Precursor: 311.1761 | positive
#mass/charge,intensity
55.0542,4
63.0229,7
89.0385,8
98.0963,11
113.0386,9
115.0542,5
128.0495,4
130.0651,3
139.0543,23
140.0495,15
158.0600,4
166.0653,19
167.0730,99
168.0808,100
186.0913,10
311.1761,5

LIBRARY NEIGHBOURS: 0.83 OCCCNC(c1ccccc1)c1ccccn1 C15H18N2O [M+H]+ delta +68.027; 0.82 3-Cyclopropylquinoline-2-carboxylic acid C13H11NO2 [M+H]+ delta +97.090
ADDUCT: [M+H]+
FORMULA: C19H22N2O2
FRAGMENTS: 168.0808 C12H10N+, 167.0730 C12H9N+, 139.0543 C11H7+
GROUPS: amide; alcohol; benzene ring; pyridine; piperidine
SMILES: CC1CCC(O)CN1C(=O)c1nc2ccccc2cc1C1CC1
INSTRUMENT: Orbitrap ID-X, MSn scans merged into one pseudo-MS2
COLLISION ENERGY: stepped or merged NCE 20/30/40/45/60
